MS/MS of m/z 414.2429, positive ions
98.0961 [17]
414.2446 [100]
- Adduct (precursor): [M+H]+
- Molecule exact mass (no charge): 413.2355
- Formula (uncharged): C28H31NO2
- Compound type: Naphthalenes / Phenylnaphthalenes
- SMILES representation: Oc1ccc2c(c1)CCC(c1ccccc1)C2c1ccc(OCCN2CCCC2)cc1
- What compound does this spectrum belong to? Lasofoxifene
- Instrument: Orbitrap ID-X
- Which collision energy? 20% (normalized)
